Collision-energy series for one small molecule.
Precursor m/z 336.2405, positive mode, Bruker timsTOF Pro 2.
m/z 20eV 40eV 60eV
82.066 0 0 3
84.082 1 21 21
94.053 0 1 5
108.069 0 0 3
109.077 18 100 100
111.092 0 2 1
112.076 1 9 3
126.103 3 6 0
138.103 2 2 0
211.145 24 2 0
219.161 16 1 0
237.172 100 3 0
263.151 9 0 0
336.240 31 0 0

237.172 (C12H21N4O+) is most intense at low collision energy but is overtaken by 109.077 (C6H9N2+) at high collision energy.
- Note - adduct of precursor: [M+H]+
- Major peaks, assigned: 237.172 C12H21N4O+, 219.161 C12H19N4+, 211.145 C11H19N2O2+, 109.077 C6H9N2+, 84.082 C5H10N+
- Neutral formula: C17H29N5O2
- Structure, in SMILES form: C1CCN(C(=O)NCC(C)C)CC1C(=O)NCc1cc(CC)n[nH]1
